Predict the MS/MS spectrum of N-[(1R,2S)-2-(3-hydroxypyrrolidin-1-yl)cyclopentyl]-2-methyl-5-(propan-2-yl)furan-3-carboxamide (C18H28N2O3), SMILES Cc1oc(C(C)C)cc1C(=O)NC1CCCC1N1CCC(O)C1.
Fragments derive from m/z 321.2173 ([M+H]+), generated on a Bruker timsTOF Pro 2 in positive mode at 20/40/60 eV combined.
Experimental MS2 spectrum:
ion 81.0705: 3 (C6H9+), ion 83.0496: 3 (C5H7O+), ion 109.0288: 5 (C6H5O2+), ion 125.0965: 4 (C8H13O+), ion 126.0554: 10 (C6H8NO2+), ion 151.0756: 63 (C9H11O2+), ion 154.1232: 4 (C9H16NO+), ion 168.1025: 20 (C9H14NO2+), ion 234.1494: 100 (C14H20NO2+), ion 321.2178: 92 (C18H29N2O3+)
